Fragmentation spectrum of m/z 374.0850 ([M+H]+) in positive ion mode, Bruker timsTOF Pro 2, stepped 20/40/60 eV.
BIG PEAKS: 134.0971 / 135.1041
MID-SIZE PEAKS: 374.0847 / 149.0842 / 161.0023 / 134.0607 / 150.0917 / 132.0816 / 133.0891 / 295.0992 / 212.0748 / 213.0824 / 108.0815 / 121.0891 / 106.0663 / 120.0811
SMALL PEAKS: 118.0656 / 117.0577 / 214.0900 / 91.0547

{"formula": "C14H19N3O5S2", "smiles": "Cc1conc1NS(=O)(=O)c1c(C)cc(C)c(NS(C)(=O)=O)c1C"}
